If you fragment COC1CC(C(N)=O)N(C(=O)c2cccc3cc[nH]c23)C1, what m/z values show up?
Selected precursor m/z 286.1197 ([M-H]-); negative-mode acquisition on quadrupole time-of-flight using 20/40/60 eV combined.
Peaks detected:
# Mass,RelativeIntensity %,Annotation
112.0396,3,C5H6NO2-
114.0345,12,C8H4N-
116.0507,21,C8H6N-
141.0463,99,C9H5N2-
144.0665,14,
159.0568,100,C9H7N2O-
160.0406,4,
193.0769,6,C13H9N2-
197.0597,3,
209.0737,3,C13H9N2O-
211.0870,7,C13H11N2O-
236.0819,21,C14H10N3O-
243.1154,12,C14H15N2O2-
254.0945,12,C14H12N3O2-
268.1094,41,C15H14N3O2-
286.1198,61,C15H16N3O3-
Collision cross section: 164.6
